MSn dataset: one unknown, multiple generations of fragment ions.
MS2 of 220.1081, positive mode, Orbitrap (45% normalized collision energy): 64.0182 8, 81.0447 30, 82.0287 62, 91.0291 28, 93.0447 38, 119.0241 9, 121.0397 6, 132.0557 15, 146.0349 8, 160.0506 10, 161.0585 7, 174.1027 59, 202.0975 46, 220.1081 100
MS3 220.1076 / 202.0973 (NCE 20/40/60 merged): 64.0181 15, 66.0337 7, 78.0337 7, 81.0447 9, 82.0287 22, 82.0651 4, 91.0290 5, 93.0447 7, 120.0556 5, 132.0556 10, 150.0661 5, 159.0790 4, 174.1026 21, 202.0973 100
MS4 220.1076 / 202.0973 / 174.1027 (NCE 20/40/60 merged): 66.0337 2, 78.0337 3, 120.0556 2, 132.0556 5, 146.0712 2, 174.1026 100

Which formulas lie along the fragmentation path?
C11H14N3O2+, minus H2O gives C11H12N3O+, minus CO gives C10H12N3+
Adduct: [M+H]+
Formula: C11H13N3O2
Smiles: CC(C)Cc1nnc2c(C(=O)O)cccn12
